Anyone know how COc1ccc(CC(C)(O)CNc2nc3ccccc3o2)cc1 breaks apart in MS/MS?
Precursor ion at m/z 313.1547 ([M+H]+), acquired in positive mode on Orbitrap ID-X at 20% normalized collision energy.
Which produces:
85.064|8.0 / 94.065|6.9 / 121.065|100.0 <C8H9O+> / 147.055|12.5 <C8H7N2O+> / 161.096|59.6 <C11H13O+> / 194.117|23.0 <C11H16NO2+> / 295.144|90.3 <C18H19N2O2+> / 313.154|29.8 <C18H21N2O3+>
